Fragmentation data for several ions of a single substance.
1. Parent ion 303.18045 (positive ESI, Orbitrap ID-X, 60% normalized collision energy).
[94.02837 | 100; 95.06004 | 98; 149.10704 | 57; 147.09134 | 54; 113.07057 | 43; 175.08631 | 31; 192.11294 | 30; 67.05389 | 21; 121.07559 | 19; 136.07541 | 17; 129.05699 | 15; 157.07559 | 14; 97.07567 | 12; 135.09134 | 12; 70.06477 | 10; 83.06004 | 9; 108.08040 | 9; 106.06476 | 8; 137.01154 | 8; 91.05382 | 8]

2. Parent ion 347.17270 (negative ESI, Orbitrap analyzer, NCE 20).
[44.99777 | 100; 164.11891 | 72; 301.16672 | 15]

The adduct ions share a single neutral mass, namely 302.1732 from 303.18045 as [M+H]+, 302.1745 from 347.17270 as [M+HCOO]-.
Formula	C16H22N4O2
Fragments	from the [M+H]+ precursor, 149.10704 C9H13N2+; 147.09134 C9H11N2+; 113.07057 C5H9N2O+; 95.06004 C5H7N2+; 94.02837 C5H4NO+
Smiles	Cc1cc(C2CCCN(C(=O)NCCc3ccco3)C2)n[nH]1
